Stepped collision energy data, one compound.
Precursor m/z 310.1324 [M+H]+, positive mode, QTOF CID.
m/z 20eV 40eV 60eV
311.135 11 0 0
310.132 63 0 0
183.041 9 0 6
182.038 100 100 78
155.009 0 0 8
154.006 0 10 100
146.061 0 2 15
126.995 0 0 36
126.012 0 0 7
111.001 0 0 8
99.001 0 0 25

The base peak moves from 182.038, C9H9ClNO+, at the lowest energy to 154.006, C7H5ClNO+, at the highest.
Q: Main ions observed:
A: 182.038 C9H9ClNO+, 154.006 C7H5ClNO+, 146.061 C9H8NO+, 126.995 C6H4ClO+, 99.001 C5H4Cl+
Q: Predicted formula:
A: C15H20ClN3O2
Q: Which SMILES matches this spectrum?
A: NCC1CCN(C(=O)CN2CCOc3ccc(Cl)cc32)C1
Q: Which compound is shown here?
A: 1-[3-(aminomethyl)pyrrolidin-1-yl]-2-(6-chloro-3,4-dihydro-2H-1,4-benzoxazin-4-yl)ethan-1-one
